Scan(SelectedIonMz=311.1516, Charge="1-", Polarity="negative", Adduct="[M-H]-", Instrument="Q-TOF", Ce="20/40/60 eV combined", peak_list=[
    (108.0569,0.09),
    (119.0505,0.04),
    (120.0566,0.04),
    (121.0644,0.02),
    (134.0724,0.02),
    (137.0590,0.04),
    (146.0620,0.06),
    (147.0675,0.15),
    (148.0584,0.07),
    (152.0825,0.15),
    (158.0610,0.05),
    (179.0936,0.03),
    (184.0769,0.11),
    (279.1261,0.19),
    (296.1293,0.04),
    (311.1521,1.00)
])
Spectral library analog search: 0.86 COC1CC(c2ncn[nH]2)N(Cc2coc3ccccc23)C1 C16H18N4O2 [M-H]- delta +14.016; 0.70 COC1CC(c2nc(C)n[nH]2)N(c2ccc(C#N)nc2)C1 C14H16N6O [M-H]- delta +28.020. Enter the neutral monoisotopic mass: 312.1586. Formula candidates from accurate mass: C9H22ClFN8O (-0.1 ppm), C17H20N4O2 (+0.8 ppm), C13H26ClFN2O3 (-8.7 ppm); 31 CHNOPSFCl formulas within 10 ppm. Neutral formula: C17H20N4O2. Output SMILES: COC1CC(c2nc(C)n[nH]2)N(Cc2coc3ccccc23)C1.
